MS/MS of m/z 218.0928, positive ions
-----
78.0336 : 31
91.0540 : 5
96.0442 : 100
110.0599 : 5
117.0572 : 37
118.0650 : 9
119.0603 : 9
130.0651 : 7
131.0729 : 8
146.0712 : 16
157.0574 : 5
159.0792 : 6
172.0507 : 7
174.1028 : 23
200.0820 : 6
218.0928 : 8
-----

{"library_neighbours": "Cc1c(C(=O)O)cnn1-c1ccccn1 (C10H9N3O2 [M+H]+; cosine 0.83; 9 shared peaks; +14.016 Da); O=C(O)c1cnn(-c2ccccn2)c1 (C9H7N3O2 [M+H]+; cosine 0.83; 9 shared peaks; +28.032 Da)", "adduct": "[M+H]+", "formula": "C11H11N3O2", "fragments": "174.1028 C10H12N3+, 146.0712 C8H8N3+, 78.0336 C5H4N+", "smiles": "CCc1c(C(=O)O)cnn1-c1ccccn1", "instrument": "Orbitrap ID-X", "collision_energy": "45% (normalized)"}
